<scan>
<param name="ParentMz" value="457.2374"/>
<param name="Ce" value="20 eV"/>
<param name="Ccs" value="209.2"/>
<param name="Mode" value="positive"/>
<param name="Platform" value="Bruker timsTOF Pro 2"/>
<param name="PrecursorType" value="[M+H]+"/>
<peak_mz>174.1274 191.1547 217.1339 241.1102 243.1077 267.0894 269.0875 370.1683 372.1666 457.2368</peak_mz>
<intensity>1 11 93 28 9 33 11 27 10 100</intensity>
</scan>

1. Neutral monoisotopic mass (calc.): 456.2292
2. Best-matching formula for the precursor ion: C25H34ClN4O2+
3. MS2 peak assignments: 370.1683 C21H25ClN3O+, 267.0894 C13H16ClN2O2+, 241.1102 C12H18ClN2O+, 217.1339 C13H17N2O+, 191.1547 C12H19N2+
4. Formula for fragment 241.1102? C12H18ClN2O+
5. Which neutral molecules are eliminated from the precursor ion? C4H9NO (morpholine) to 370.1683
6. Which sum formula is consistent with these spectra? C25H33ClN4O2
7. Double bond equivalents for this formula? 11
8. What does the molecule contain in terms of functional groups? tertiary amine; urea; benzene ring; piperidine; morpholine; aryl chloride
9. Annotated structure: O=C(NCC(c1ccccc1Cl)N1CCOCC1)NC1CCN(Cc2ccccc2)CC1
